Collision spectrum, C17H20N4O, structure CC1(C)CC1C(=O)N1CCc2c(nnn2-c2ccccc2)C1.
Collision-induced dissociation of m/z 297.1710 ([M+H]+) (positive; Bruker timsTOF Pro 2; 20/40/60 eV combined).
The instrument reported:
m/z | Abund % | annotation
----- | ----- | -----
77.039 | 18 | C6H5+
97.065 | 56 | C6H9O+
104.050 | 8 | C7H6N+
117.059 | 15 | C8H7N+
118.065 | 11 | C8H8N+
127.055 | 7 | 
129.070 | 10 | 
130.066 | 13 | 
144.081 | 22 | 
154.066 | 11 | 
156.081 | 46 | 
171.056 | 20 | 
173.108 | 48 | 
199.096 | 7 | 
297.171 | 100 | C17H21N4O+
